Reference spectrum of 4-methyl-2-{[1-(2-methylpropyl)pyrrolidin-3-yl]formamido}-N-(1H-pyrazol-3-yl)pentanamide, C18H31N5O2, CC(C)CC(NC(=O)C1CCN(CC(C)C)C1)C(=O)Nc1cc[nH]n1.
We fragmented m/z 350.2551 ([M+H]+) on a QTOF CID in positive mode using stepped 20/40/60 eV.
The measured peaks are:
dominant (over 30%): 154.123 239.212 350.256. intermediate (5 to 30%): 70.065 84.056 86.097 98.060 126.128 267.207. minor (up to 5%): 69.034 84.081 183.150 332.244.
Ion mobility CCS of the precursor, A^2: 193.8
